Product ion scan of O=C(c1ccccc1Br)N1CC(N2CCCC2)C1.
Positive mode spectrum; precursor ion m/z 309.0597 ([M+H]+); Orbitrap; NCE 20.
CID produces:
(110.0963 100) (C7H12N+);(309.0601 54) (C14H18BrN2O+);(182.9441 17) (C7H4BrO+);(266.0179 14) (C12H13BrNO+);(126.1150 8) (C7H14N2+);(84.0806 7) (C5H10N+);(240.0016 7) (C10H11BrNO+);(128.1069 4);(96.0806 4) (C6H10N+);(125.1072 3) (C7H13N2+)
